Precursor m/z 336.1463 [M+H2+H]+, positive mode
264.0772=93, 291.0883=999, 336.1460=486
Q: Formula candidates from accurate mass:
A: C14H20FNO7 (+3.0 ppm), C17H20ClN3O2 (-3.1 ppm), C10H25ClN3O5P (+4.0 ppm), C15H19ClF3N3 (+4.2 ppm); 57 CHNOPSFCl formulas within 10 ppm
Q: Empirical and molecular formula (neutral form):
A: C17H20ClN3O2
Q: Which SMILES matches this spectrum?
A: N#Cc1ccc(Cl)cc1N1CCC(C2OCCC2C(N)=O)CC1
Q: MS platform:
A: Bruker timsTOF Pro 2
Q: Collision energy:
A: 20 eV
Q: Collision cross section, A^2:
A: 195.3
